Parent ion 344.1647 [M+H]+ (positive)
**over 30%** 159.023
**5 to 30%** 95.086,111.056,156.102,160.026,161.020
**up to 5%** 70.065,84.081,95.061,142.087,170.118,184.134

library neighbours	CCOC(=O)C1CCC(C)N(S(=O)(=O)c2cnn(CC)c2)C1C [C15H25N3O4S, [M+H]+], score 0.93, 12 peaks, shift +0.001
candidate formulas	C15H25N3O4S (+2.5 ppm), C13H27FNO6P (+4.1 ppm), C14H28F2NO2PS (+8.1 ppm); 52 CHNOPSFCl formulas within 10 ppm
formula	C15H25N3O4S
fragments	156.102 C8H14NO2+, 95.086 C7H11+, 95.061 C5H7N2+
smiles	O(CC)C(=O)C1CCC(C)N(S(=O)(=O)c2cnn(C)c2C)C1C
instrument	Bruker timsTOF Pro 2
collision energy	40 eV
ccs	173.7
